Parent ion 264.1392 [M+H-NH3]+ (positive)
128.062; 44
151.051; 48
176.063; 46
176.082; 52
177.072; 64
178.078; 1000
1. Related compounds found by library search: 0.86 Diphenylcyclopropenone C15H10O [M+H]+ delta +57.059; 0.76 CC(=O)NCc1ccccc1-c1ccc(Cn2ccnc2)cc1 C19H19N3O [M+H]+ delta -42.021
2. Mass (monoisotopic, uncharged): 280.1576
3. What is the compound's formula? C18H20N2O
4. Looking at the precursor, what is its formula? C18H18NO+
5. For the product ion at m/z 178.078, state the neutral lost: C4H8NO
6. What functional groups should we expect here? amide; primary amine; benzene ring
7. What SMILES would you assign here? NCCCC(=O)N1Cc2ccccc2-c2ccccc2C1
8. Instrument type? Bruker timsTOF Pro 2
9. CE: 60 eV
